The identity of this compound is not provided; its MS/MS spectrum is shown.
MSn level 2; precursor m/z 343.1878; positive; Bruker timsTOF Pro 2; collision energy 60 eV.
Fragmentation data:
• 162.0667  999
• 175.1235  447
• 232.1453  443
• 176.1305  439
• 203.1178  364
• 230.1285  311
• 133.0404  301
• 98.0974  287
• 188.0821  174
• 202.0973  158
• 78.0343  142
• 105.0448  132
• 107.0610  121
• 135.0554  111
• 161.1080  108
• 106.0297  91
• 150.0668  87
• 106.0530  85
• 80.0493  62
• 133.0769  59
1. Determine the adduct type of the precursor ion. [M+H]+
2. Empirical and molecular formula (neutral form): C17H22N6O2
3. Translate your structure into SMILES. C1CC(C)CCN1c1ccc(C(=O)NCC(=O)Nc2cn[nH]c2)cn1
4. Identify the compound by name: 2-{[6-(4-methylpiperidin-1-yl)pyridin-3-yl]formamido}-N-(1H-pyrazol-4-yl)acetamide
